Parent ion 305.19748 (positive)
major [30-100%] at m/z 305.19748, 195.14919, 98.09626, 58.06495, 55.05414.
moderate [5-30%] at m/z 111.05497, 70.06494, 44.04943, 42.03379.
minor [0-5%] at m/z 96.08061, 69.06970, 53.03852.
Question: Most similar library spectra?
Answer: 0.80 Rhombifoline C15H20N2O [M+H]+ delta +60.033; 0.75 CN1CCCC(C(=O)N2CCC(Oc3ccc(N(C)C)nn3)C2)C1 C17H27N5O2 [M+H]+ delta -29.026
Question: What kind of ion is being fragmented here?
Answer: [M+H]+
Question: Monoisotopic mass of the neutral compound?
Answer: 304.1899
Question: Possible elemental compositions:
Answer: C16H24N4O2 (+0.9 ppm), C9H24N10S (-1.3 ppm), C16H32OS2 (+2.5 ppm), C13H25FN4O3 (-2.8 ppm), C11H25ClN8 (+3.7 ppm); 6 CHNOPSFCl formulas within 5 ppm
Question: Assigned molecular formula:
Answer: C16H24N4O2
Question: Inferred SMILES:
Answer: Cc1cnc(OC2CCN(CC3CC(=O)N(C)C3)CC2)nc1
Question: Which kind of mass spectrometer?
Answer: Orbitrap ID-X, MSn scans merged into one pseudo-MS2
Question: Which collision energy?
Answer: stepped or merged NCE 15/20/40/60
